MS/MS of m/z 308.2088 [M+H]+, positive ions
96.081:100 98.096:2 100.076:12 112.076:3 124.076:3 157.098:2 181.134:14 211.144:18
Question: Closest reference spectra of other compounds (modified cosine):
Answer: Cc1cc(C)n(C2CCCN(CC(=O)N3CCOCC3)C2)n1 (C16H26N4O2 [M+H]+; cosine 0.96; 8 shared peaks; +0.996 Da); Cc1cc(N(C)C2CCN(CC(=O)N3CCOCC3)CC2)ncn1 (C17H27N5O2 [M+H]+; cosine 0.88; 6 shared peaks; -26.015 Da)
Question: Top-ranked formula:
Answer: C15H25N5O2
Question: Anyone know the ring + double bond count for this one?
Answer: 6
Question: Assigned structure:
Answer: C1CC(n2nc(C)nc2C)CN(CC(=O)N2CCOCC2)C1
Question: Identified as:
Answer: 2-[3-(3,5-dimethyl-1H-1,2,4-triazol-1-yl)piperidin-1-yl]-1-(morpholin-4-yl)ethan-1-one
Question: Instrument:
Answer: Bruker timsTOF Pro 2
Question: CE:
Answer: 40 eV
Question: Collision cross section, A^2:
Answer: 174.4
